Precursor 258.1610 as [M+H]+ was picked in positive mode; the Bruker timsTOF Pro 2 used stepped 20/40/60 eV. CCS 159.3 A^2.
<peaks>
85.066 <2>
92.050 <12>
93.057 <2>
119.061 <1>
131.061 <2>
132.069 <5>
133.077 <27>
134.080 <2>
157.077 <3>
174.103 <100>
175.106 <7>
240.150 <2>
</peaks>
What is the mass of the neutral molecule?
257.1528
Molecular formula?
C15H19N3O
Give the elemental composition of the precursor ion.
C15H20N3O+
Neutral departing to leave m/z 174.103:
C5H8O
Double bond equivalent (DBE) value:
8
Groups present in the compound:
amide; benzene ring; pyrazole
What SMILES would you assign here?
CCCCC(=O)Nc1ccccc1-n1ccc(C)n1
